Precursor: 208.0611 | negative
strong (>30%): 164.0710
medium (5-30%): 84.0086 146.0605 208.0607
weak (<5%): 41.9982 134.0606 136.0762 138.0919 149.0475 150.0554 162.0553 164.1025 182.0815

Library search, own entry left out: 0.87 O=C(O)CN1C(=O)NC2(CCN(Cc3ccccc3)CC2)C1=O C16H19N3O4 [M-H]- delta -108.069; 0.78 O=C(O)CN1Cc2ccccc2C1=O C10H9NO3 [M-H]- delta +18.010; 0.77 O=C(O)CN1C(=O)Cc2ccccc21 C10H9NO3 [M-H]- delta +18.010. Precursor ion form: [M-H]-. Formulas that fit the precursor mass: C8H13F2NOS (-1.0 ppm), C5H12ClN5O2 (+2.0 ppm), C10H11NO4 (-2.1 ppm), C11H12FNS (+4.4 ppm). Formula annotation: C10H11NO4. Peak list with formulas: 164.0710 C9H10NO2-; 146.0605 C9H8NO-; 84.0086 C3H2NO2-. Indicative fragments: 41.9982 = cyanate. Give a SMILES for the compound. O=C(O)CN1C(=O)C2CC=CCC2C1=O. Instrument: Orbitrap ID-X. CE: NCE 20%.
